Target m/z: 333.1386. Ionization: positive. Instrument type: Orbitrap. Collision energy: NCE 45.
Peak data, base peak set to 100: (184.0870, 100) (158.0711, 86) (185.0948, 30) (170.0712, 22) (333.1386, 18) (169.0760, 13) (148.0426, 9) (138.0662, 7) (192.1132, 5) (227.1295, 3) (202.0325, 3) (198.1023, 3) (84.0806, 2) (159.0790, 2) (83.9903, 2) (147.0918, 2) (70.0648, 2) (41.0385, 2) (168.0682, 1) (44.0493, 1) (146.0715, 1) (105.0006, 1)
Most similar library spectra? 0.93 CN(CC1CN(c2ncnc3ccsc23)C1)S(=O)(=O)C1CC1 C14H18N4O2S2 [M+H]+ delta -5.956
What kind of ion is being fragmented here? [M+H]+
Neutral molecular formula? C16H20N4O2S
Annotate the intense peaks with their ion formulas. 227.1295 C13H15N4+; 185.0948 C11H11N3+; 184.0870 C11H10N3+; 170.0712 C10H8N3+; 169.0760 C11H9N2+; 158.0711 C9H8N3+; 148.0426 C5H10NO2S+
Resolved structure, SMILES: CN(CC1CN(c2ncnc3ccccc23)C1)S(=O)(=O)C1CC1
